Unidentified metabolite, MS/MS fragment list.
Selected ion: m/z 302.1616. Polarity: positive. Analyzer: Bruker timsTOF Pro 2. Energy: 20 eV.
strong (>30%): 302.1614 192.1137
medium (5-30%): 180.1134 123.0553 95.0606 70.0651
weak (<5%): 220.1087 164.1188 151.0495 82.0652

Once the [M+H]+ adduct is accounted for, M = 302.1616 - 1.0073 = 301.1543 Da.
Filtering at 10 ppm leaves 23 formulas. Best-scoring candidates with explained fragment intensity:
C15H19N5O2 +1.5 ppm, 100%
C12H20FN5O3 -2.3 ppm, 100%
C13H24N3O3P -4.0 ppm, 97%
C10H20ClN9 +4.3 ppm, 100%
C13H18F3N5 +9.6 ppm, 97%
Peak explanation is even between C15H19N5O2 and C10H20ClN9. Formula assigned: C15H19N5O2 (+1.5 ppm, RDBE 9).
Reading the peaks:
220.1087 C11H14N3O2+, loss of C4H6N2
192.1137 C10H14N3O+, loss of C5H6N2O
180.1134 C9H14N3O+, loss of C6H6N2O
123.0553 C6H7N2O+, loss of C9H13N3O
95.0606 C5H7N2+, loss of C10H13N3O2
70.0651 C4H8N+, loss of C11H12N4O2; pyrrolinium (proline/pyrrolidine immonium)
Bond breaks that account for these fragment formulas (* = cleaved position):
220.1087 *CC(=O)N1CCCC1c1noc(C2CC2)n1
192.1137 *C1CCCN1C(=O)Cn1cc(C)cn1
180.1134 *N1CCCC1c1noc(C2CC2)n1
123.0553 *C(=O)Cn1cc(C)cn1
In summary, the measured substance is C1CCN(C(=O)Cn2cc(C)cn2)C1c1noc(C2CC2)n1, of composition C15H19N5O2.
Because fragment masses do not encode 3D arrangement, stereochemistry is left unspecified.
